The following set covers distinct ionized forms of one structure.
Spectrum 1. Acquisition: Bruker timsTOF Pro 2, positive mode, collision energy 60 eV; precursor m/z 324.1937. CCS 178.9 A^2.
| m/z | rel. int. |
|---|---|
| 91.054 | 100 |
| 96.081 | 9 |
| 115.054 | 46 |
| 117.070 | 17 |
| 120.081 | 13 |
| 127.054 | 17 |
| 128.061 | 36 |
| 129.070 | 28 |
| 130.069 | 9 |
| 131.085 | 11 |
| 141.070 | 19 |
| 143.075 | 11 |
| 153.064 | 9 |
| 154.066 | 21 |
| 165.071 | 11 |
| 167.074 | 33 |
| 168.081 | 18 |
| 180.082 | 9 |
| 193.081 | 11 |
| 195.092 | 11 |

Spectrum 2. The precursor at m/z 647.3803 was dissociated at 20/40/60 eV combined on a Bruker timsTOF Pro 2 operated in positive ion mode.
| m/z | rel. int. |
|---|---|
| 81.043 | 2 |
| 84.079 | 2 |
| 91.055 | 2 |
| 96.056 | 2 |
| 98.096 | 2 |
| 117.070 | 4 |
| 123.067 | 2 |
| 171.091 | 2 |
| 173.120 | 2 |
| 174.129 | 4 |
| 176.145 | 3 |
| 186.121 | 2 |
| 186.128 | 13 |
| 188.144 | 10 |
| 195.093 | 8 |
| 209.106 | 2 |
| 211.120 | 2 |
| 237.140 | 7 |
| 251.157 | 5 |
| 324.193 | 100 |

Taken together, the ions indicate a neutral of 323.1864 from 324.1937 as [M+H]+, 323.1865 from 647.3803 as [2M+H]+.
Best-fit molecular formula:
C17H21N7
Main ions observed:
from the [M+H]+ precursor, 141.070 C11H9+, 129.070 C10H9+, 128.061 C10H8+, 115.054 C9H7+, 91.054 C7H7+
Compound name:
N-{[(2S,3R)-1-methyl-2-phenylpiperidin-3-yl]methyl}-[1,2,3,4]tetrazolo[1,5-b]pyridazin-6-amine
In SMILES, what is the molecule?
CN1CCCC(CNc2ccc3nnnn3n2)C1c1ccccc1
